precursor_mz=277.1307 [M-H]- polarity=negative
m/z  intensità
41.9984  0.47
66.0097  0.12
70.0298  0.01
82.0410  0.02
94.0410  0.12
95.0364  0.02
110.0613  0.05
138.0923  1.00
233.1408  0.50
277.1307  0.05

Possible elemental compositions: C13H18N4O3 (+0.3 ppm), C11H20F2N4S (+1.1 ppm), C8H18F4N4O2 (+5.0 ppm); 6 CHNOPSFCl formulas within 5 ppm
Formula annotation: C13H18N4O3
What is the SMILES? Cn1ncc(CNC(=O)C2(C(=O)O)CC3(CCC3)C2)n1
MS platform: Orbitrap ID-X, MSn scans merged into one pseudo-MS2
Collision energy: NCE 15/20/40/60 merged
